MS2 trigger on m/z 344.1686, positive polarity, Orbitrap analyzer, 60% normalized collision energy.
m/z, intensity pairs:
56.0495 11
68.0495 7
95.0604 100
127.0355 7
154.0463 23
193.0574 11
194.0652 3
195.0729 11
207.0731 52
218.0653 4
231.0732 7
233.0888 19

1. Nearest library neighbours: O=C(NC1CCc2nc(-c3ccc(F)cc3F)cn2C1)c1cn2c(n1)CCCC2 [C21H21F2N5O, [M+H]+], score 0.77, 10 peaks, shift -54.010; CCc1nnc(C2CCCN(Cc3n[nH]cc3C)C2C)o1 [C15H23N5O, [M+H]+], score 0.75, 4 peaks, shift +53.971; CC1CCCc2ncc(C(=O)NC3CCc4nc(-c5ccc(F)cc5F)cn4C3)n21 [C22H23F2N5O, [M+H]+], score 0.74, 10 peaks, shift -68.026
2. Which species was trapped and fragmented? [M+H]+
3. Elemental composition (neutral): C18H19F2N5
4. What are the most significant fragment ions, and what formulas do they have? 233.0888 C13H11F2N2+, 231.0732 C13H9F2N2+, 207.0731 C11H9F2N2+, 195.0729 C10H9F2N2+, 193.0574 C10H7F2N2+, 95.0604 C5H7N2+, 68.0495 C4H6N+, 56.0495 C3H6N+
5. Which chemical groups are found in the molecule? secondary amine, benzene ring, imidazole, pyrazole, aryl fluoride
6. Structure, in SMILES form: Cc1cn[nH]c1CNC1CCc2nc(-c3ccc(F)cc3F)cn2C1
